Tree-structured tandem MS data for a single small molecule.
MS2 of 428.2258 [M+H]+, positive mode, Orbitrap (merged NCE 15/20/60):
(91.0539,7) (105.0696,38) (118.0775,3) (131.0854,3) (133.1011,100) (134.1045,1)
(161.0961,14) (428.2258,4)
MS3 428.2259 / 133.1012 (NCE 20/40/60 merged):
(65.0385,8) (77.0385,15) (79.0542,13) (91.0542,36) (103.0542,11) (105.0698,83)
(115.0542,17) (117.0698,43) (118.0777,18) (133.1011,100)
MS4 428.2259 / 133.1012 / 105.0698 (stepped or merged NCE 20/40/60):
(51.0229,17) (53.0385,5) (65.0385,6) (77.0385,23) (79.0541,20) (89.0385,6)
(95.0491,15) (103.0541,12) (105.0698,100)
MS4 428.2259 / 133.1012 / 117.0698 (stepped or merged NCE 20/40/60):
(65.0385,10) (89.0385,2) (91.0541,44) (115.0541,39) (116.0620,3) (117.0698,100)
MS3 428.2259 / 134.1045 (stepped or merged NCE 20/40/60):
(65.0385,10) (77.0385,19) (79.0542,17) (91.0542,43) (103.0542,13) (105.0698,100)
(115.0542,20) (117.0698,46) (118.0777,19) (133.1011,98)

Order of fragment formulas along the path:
C25H34NO3S+, minus C15H21NO3S gives C10H13+, minus C2H4 gives C8H9+
C25H34NO3S+, minus C15H21NO3S gives C10H13+, minus CH4 gives C9H9+
Question: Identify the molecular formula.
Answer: C25H33NO3S
Question: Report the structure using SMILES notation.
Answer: CC(C)c1ccc(CN(C(=O)c2ccc(C(C)(C)C)cc2)C2CCS(=O)(=O)C2)cc1
Question: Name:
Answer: 4-tert-butyl-N-(1,1-dioxidotetrahydrothiophen-3-yl)-N-[4-(propan-2-yl)benzyl]benzamide
